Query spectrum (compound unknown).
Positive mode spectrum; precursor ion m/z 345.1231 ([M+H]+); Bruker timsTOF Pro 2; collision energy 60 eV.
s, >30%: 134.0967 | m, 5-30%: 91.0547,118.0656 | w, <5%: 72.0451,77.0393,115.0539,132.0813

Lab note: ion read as [M+H]+, so M = 345.1231 - 1.0073 = 344.1158 Da.
Formula: C16H17ClN6O, +1.7 ppm, RDBE 11 (one of 81 candidates at 10 ppm).
Interpretation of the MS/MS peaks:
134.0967 C9H12N+, loss of C7H6ClN5O
118.0656 C8H8N+, loss of C8H10ClN5O
91.0547 C7H7+, loss of C9H11ClN6O; benzyl/tropylium
Bond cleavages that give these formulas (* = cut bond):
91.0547 *C(*)c1ccccc1
The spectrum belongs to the C16H17ClN6O compound CN(C)C(=O)C(c1ccccc1)n1cc(Cn2cc(Cl)cn2)nn1.
